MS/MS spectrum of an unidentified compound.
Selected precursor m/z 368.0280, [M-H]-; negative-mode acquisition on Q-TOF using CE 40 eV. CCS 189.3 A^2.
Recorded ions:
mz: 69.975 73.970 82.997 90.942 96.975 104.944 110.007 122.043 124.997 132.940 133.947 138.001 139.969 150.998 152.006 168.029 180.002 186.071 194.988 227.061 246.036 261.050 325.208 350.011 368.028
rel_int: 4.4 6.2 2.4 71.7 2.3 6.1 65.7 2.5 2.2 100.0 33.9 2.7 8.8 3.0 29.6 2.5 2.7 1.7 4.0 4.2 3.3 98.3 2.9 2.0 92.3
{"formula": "C15H13ClFN3O3S", "name": "4-chloro-N-{1-[(4-fluorophenyl)methyl]-2-oxopyrrolidin-3-yl}-3-hydroxy-1,2-thiazole-5-carboxamide", "smiles": "O=C(NC1CCN(Cc2ccc(F)cc2)C1=O)c1snc(O)c1Cl"}
